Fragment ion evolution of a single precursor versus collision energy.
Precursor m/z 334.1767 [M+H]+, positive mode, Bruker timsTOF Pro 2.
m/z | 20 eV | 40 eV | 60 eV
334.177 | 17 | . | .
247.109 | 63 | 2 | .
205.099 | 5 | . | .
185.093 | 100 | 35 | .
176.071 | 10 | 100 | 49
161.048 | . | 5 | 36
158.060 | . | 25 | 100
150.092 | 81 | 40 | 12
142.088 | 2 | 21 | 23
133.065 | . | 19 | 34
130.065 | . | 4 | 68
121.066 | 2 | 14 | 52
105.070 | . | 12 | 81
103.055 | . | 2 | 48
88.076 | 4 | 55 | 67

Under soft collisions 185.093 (C8H13N2O3+) leads; under hard collisions 158.060 (C10H8NO+) leads.
Top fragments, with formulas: 247.109 C13H15N2O3+; 185.093 C8H13N2O3+; 176.071 C10H10NO2+; 161.048 C9H7NO2+; 158.060 C10H8NO+; 150.092 C9H12NO+; 142.088 C7H12NO2+; 133.065 C9H9O+
Neutral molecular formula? C17H23N3O4
Annotation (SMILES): O=C(CCNC(=O)N1CCc2ccc(O)cc2C1)N1CCOCC1
